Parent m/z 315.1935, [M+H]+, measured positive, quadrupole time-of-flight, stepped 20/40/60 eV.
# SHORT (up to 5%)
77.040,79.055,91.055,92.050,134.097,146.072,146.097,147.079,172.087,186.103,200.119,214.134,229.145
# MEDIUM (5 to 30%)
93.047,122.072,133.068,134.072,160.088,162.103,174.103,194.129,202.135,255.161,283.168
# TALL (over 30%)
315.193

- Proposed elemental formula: C16H22N6O
- Structure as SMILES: C1(c2nc(COC)n[nH]2)CN(c2nccnc2C)CC1C1CC1
